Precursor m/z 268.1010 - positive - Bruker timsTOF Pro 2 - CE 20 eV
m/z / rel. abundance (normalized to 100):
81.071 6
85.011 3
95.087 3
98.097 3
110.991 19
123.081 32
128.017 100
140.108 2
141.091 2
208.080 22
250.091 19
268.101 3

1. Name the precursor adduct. [M+H]+
2. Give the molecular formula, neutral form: C13H17NO3S
3. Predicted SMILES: O=C(O)CC1(NC(=O)c2cccs2)CCCCC1
